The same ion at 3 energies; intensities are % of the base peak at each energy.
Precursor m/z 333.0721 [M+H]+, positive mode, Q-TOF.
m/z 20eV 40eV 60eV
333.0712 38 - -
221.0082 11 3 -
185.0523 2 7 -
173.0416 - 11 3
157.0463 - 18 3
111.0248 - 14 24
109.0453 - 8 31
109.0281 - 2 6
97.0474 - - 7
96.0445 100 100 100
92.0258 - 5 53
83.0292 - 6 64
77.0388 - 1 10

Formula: C13H14F2N2O4S
Smiles: Cc1cnc(CNS(=O)(=O)c2ccc(OCC(F)F)cc2)o1
